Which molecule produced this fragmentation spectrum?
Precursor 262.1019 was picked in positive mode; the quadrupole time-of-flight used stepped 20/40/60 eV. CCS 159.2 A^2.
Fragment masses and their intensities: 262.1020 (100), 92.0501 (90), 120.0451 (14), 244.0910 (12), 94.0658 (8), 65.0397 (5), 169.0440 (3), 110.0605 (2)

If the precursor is [M+H]+, then M = 262.1019 - 1.0073 = 261.0946 Da.
Accurate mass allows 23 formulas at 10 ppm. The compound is C13H15N3OS (+4.0 ppm, 8 rings plus double bonds).
Top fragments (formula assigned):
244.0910 C13H14N3S+, loss of water (H2O)
120.0451 C7H6NO+, loss of C6H10N2S
94.0658 C6H8N+, loss of C7H8N2OS
92.0501 C6H6N+, loss of C7H10N2OS
Structure: CCc1nc(NC(=O)c2cccc(C)n2)sc1C (C13H15N3OS).
